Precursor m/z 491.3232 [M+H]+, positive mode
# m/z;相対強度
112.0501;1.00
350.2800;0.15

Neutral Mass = 490.3155
Candidate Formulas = C26H42N4O5 (+0.8 ppm), C23H46ClF3N2O3 (+2.1 ppm), C26H51ClN2S2 (-4.7 ppm), C26H42F4N2O2 (-4.7 ppm), C25H45F2N2O3P (+4.8 ppm); 44 CHNOPSFCl formulas within 5 ppm
Formula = C26H42N4O5
Class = Pyrimidine 2-deoxyribonucleosides
Smiles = C(C)CCCCCCCCCCCCCC(=O)Nc1ccn(C2OC(CO)C(O)C2C#N)c(=O)n1
Name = Sapacitabine
Instrument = Orbitrap ID-X
Collision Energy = NCE 30%
